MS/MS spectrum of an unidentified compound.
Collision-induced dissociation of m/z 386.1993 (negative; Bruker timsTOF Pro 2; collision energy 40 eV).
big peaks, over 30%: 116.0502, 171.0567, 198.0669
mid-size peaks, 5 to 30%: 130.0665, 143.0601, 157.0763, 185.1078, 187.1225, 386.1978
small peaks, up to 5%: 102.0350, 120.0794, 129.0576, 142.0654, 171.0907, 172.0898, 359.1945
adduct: [M-H]-
formula: C23H25N5O
smiles: c1(C)c(NC(=O)N2CCCN3c4ccccc4CC3C2)cnn1-c1ccccc1
name: N-(5-methyl-1-phenyl-1H-pyrazol-4-yl)-1H,2H,3H,4H,5H,11H,11aH-[1,4]diazepino[1,2-a]indole-2-carboxamide
